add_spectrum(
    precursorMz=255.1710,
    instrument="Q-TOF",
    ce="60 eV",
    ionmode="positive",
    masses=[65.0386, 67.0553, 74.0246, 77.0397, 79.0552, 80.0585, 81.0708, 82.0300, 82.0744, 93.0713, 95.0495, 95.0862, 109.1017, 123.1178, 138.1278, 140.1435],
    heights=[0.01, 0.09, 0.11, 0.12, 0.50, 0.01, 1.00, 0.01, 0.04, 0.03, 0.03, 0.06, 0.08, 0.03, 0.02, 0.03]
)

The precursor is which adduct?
[M+H]+
Exact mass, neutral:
254.1630
Annotate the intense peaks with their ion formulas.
81.0708 C6H9+; 79.0552 C6H7+; 77.0397 C6H5+; 74.0246 C2H4NO2+; 67.0553 C5H7+
Formula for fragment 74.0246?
C2H4NO2+
Which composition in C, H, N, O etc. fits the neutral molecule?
C13H22N2O3
What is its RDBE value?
4
Anyone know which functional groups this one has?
carboxylic acid; amide; primary amine; pyrrolidine
Predicted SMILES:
CC1CC2(CCCC2)CN1C(=O)CC(N)C(=O)O
What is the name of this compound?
(2S)-2-amino-4-{3-methyl-2-azaspiro[4.4]nonan-2-yl}-4-oxobutanoic acid
